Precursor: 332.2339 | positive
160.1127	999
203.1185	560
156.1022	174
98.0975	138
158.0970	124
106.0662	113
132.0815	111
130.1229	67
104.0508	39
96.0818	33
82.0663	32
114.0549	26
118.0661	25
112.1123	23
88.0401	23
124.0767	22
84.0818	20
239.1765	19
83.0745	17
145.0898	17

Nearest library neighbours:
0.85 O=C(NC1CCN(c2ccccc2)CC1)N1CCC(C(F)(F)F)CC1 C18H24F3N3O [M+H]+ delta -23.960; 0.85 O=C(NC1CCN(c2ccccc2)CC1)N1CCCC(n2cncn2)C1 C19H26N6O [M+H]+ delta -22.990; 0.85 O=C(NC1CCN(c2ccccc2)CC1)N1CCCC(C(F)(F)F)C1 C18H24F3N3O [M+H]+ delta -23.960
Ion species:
[M+H]+
Candidate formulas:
C19H29N3O2 (+2.0 ppm), C9H27F2N9O2 (+3.2 ppm), C14H30ClN7 (+4.5 ppm); 13 CHNOPSFCl formulas within 10 ppm
Proposed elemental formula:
C19H29N3O2
How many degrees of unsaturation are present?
7
Please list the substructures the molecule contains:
methoxy, aniline nitrogen, urea, benzene ring, piperidine
SMILES:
COC1CN(C(=O)NC2CCN(c3ccccc3)CC2)CCC1C
Instrument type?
Bruker timsTOF Pro 2
CE:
40 eV
CCS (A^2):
181.0
